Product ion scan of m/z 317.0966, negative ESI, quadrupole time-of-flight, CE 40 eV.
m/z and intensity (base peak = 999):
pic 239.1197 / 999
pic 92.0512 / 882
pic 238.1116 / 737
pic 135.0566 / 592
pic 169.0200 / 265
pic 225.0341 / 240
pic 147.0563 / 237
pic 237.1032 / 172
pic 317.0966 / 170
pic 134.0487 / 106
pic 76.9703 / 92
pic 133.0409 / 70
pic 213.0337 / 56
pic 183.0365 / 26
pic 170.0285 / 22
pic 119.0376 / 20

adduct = [M-H]-
formula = C16H18N2O3S
smiles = CS(=O)(=O)Nc1ccc(C(=O)NCCc2ccccc2)cc1
name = 4-methanesulfonamido-N-(2-phenylethyl)benzamide
